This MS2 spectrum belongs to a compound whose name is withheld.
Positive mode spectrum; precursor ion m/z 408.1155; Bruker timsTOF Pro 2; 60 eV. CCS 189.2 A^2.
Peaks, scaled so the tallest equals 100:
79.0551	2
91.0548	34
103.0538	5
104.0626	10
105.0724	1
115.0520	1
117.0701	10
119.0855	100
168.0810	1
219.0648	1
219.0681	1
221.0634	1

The [M+Na]+ assignment implies a neutral mass of 408.1155 - 22.9892 = 385.1263 Da.
Of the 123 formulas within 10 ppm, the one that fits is C20H20FN3O2S (+0.7 ppm, RDBE 12).
Going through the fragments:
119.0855 C9H11+, loss of C11H9FN3NaO2S
117.0701 C9H9+, loss of C11H11FN3NaO2S
103.0538 C8H7+, loss of C12H13FN3NaO2S
91.0548 C7H7+, loss of C13H13FN3NaO2S; benzyl/tropylium
Cleaved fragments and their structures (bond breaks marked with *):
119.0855 *Cc1cc(C)ccc1C
117.0701 *Cc1cc(C)ccc1C
103.0538 *c1cc(C)ccc1C
Structure: Cc1ccc(C)c(CS(=O)(=O)c2nnc(-c3ccccc3F)n2C2CC2)c1 (C20H20FN3O2S).
